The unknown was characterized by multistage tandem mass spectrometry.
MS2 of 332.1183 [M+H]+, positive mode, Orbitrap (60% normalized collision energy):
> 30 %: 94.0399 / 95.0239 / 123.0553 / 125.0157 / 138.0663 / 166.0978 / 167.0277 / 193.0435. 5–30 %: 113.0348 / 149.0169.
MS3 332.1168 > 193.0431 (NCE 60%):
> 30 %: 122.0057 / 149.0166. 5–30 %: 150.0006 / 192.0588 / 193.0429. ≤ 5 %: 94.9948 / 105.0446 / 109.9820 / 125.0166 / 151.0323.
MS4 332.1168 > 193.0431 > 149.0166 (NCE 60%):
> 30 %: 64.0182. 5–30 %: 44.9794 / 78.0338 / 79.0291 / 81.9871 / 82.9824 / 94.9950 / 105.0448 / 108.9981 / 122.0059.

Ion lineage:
C15H18N5O2S+ -(C6H9N3O)-> C9H9N2OS+ -(C2H4O)-> C7H5N2S+
Molecular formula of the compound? C15H17N5O2S. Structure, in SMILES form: CCn1nccc1C(=O)NCCn1c(C)nc2sccc2c1=O.
